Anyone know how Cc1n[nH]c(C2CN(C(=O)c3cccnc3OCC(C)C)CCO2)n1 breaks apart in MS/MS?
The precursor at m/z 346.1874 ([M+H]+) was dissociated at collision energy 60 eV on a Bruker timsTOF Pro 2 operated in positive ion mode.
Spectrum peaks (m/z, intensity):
1) 66.034 6
2) 72.045 3
3) 94.029 66
4) 98.072 11
5) 110.072 2
6) 121.040 4
7) 122.024 100
8) 126.067 11
9) 169.109 5
Collision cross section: 179.8
